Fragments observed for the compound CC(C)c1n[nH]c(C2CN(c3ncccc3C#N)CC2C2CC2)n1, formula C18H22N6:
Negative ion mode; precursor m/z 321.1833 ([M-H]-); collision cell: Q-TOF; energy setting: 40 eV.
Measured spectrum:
-----
[190.135:100] (C11H16N3-),
[174.104:45] (C10H12N3-),
[123.080:27] (C6H9N3-),
[188.120:22] (C11H14N3-),
[321.184:16] (C18H21N6-),
[253.121:14] (C13H13N6-),
[118.041:10] (C6H4N3-),
[149.096:9] (C8H11N3-),
[305.154:9] (C17H17N6-),
[176.118:4] (C10H14N3-),
[184.087:4] (C11H10N3-),
[173.095:4] (C10H11N3-),
[264.125:3] (C15H14N5-),
[182.062:3],
[226.109:2] (C12H12N5-),
[132.056:2] (C7H6N3-)
-----
